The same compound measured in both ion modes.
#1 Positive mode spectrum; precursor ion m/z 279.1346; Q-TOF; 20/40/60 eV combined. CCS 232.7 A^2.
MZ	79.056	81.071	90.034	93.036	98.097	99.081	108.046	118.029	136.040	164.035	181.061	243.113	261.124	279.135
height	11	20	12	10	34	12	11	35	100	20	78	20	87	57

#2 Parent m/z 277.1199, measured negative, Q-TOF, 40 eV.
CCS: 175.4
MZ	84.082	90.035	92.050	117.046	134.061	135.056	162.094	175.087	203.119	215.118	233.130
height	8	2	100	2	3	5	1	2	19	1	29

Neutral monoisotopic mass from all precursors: 278.1273 from 279.1346 as [M+H]+, 278.1272 from 277.1199 as [M-H]-.
Q: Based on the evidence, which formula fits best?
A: C14H18N2O4
Q: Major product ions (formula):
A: from the [M+H]+ precursor, 261.124 C14H17N2O3+, 181.061 C8H9N2O3+, 136.040 C7H6NO2+, 118.029 C7H4NO+, 98.097 C6H12N+
Q: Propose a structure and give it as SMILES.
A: Cc1nc(C(=O)NC2CCOC2(C)C)ccc1C(=O)O
Q: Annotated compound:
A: 6-[(2,2-dimethyloxolan-3-yl)carbamoyl]-2-methylpyridine-3-carboxylic acid
